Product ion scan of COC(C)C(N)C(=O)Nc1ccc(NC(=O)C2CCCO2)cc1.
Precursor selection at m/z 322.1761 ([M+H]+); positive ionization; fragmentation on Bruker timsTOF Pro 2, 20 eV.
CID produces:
"Product m/z","abundance","label"
"207.113","999","C11H15N2O2+"
"88.076","831","C4H10NO+"
"322.177","144","C16H24N3O4+"
"109.076","110","C6H9N2+"
"273.124","49","C15H17N2O3+"
"290.150","48","C15H20N3O3+"
"247.108","35","C13H15N2O3+"
"245.129","30","C14H17N2O2+"
"71.050","30","C4H7O+"
"192.113","23","C10H14N3O+"
"175.087","22","C10H11N2O+"
"149.072","21","C8H9N2O+"
